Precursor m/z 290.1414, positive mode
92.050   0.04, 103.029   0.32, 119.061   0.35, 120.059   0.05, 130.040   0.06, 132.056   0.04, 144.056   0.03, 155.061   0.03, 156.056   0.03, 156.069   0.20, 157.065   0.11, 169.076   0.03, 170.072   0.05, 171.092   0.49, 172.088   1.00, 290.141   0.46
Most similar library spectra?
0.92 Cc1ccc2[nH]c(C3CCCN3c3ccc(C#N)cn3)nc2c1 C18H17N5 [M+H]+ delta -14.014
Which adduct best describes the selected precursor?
[M+H]+
Which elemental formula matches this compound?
C17H15N5
The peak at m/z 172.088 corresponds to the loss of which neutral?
C7H6N2
Which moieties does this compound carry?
nitrile; benzene ring; pyridine; pyrrolidine; imidazole
Assigned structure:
N#Cc1ccc(N2CCCC2c2nc3ccccc3[nH]2)nc1
Instrument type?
Bruker timsTOF Pro 2
CE:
stepped 20/40/60 eV
CCS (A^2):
171.8
